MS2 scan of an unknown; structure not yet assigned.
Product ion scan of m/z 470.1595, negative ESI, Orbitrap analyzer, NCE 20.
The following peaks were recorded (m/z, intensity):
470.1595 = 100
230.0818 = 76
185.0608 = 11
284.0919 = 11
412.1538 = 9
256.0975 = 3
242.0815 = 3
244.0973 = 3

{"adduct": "[M-H]-", "formula": "C28H25NO6", "smiles": "CC(C)C(=O)c1cn(CC(=O)COc2ccc(Oc3ccccc3)cc2)c2ccc(C(=O)O)cc12"}
